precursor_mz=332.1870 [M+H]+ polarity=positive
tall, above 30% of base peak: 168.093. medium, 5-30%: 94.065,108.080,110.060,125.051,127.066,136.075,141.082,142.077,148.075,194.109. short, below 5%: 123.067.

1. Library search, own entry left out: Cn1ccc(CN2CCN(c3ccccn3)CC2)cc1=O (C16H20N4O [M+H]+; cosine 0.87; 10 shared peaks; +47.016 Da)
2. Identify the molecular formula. C17H22FN5O
3. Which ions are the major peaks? 194.109 C10H13FN3+; 168.093 C8H11FN3+; 142.077 C6H9FN3+; 125.051 C6H6FN2+; 94.065 C6H8N+
4. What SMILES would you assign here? N1(Cc2ccn(C)c(=O)c2)CCN(c2nc(C)nc(C)c2F)CC1
5. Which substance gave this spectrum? 4-{[4-(5-fluoro-2,6-dimethylpyrimidin-4-yl)piperazin-1-yl]methyl}-1-methyl-1,2-dihydropyridin-2-one
6. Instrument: Orbitrap ID-X
7. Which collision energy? NCE 60
